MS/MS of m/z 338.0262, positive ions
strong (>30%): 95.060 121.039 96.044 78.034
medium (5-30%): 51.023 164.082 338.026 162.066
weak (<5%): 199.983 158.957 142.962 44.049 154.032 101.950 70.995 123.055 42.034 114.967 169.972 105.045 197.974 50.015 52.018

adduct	[M+H]+
neutral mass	337.0191
formula	C13H11N3O4S2
fragments	164.082 C8H10N3O+; 162.066 C8H8N3O+; 121.039 C6H5N2O+; 95.060 C5H7N2+; 78.034 C5H4N+
class	Carboxylic acids and derivatives / Amino acids, peptides, and analogues
smiles	CN1C(C(=O)Nc2ccccn2)=C(O)c2sccc2S1(=O)=O
name	tenoxicam
instrument	Orbitrap ID-X, MSn scans merged into one pseudo-MS2
collision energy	stepped or merged NCE 20/30/40/60
